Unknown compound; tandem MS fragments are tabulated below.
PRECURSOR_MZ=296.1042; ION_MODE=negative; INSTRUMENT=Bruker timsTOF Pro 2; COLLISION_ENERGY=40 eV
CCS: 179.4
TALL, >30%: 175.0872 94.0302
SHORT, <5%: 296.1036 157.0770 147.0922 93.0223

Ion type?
[M-H]-
Empirical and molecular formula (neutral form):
C16H15N3O3
What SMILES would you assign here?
O=C(Nc1cccc(N2CCCC2=O)c1)c1ccc(O)nc1
